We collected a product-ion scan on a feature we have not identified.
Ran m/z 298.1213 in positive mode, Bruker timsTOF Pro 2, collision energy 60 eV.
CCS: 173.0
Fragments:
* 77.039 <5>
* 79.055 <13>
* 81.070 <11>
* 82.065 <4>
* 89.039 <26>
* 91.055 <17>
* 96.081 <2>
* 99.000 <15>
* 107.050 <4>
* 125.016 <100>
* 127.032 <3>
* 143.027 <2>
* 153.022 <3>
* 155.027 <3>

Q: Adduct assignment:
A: [M+H]+
Q: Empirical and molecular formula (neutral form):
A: C15H20ClNO3
Q: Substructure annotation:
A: amide, alcohol, benzene ring, aryl chloride
Q: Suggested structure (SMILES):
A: Cc1cc(OCC(=O)NC2CCCC2CO)ccc1Cl
Q: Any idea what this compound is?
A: 2-(4-chloro-3-methylphenoxy)-N-[2-(hydroxymethyl)cyclopentyl]acetamide
